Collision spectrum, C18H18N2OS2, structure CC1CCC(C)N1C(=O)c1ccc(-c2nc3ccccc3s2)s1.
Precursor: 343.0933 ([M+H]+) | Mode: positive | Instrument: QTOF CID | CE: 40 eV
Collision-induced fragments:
strong (>30%): 243.9892
medium (5-30%): 343.0934 245.9873 218.0101 215.9945
weak (<5%): 261.0154 220.0057 83.0859
